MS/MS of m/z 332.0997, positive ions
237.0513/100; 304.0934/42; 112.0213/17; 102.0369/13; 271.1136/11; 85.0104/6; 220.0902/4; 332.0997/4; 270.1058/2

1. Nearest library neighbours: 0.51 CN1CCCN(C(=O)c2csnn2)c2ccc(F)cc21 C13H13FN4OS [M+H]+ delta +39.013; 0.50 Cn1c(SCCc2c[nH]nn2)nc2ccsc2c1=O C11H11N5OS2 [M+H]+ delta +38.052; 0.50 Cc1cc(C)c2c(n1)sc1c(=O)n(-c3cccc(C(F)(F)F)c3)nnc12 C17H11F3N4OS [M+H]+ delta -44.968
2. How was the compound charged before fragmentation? [M+H]+
3. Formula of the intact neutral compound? C15H17N5S2
4. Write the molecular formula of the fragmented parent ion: C15H18N5S2+
5. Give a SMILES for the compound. Cc1nnsc1CNc1ncnc2sc3c(c12)CCC(C)C3
6. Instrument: Orbitrap ID-X
7. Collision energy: NCE 20%
